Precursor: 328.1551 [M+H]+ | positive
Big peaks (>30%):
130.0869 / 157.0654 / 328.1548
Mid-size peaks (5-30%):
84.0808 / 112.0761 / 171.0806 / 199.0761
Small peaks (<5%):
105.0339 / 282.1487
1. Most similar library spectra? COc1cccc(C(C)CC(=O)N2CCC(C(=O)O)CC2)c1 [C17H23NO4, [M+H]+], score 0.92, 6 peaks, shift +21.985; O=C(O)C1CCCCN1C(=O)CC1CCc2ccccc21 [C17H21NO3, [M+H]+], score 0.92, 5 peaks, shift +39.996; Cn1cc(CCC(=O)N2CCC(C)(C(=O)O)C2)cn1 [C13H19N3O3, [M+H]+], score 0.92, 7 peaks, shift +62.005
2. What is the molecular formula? C19H21NO4
3. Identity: 3-methyl-1-[3-(5-phenylfuran-2-yl)propanoyl]pyrrolidine-3-carboxylic acid
4. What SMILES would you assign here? CC1(C(=O)O)CCN(C(=O)CCc2ccc(-c3ccccc3)o2)C1
5. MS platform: Bruker timsTOF Pro 2
6. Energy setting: 20 eV
7. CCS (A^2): 180.8
